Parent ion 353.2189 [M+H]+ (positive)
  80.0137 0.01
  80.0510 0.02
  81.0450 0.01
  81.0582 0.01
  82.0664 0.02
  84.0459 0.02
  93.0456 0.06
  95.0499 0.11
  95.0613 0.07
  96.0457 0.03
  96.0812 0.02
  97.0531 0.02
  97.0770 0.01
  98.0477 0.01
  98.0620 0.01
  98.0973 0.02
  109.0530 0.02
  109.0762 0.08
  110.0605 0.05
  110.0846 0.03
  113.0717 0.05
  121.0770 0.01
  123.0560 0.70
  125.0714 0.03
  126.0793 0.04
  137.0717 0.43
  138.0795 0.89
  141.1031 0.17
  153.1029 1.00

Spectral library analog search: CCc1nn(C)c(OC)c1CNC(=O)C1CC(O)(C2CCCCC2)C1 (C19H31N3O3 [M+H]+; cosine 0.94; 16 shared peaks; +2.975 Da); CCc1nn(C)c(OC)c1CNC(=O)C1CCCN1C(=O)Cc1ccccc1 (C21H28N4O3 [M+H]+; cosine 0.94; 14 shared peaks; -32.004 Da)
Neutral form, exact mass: 352.2111
Formulas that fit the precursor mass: C17H28N4O4 (+1.6 ppm), C16H32O8 (+5.4 ppm), C22H28N2O2 (-9.8 ppm); 31 CHNOPSFCl formulas within 10 ppm
Suggest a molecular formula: C17H28N4O4
Major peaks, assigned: 153.1029 C8H13N2O+; 141.1031 C7H13N2O+; 138.0795 C7H10N2O+; 137.0717 C7H9N2O+; 123.0560 C6H7N2O+; 109.0762 C6H9N2+; 95.0613 C5H7N2+; 95.0499 C6H7O+
Identify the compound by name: N-[(3-ethyl-5-methoxy-1-methyl-1H-pyrazol-4-yl)methyl]-2-(3-methoxy-2-oxoazepan-1-yl)acetamide
Molecular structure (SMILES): CCc1nn(C)c(OC)c1CNC(=O)CN1CCCCC(OC)C1=O
Which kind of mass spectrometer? Bruker timsTOF Pro 2
Which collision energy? 60 eV
CCS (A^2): 177.4
